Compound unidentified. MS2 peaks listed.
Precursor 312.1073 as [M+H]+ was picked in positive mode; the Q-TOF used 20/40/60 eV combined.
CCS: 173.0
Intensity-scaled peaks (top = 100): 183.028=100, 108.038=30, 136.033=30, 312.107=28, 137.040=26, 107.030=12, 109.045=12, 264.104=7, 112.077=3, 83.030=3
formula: C15H18FNO3S
smiles: CSCc1cc(C(=O)N2CCC(C(=O)O)CC2)ccc1F
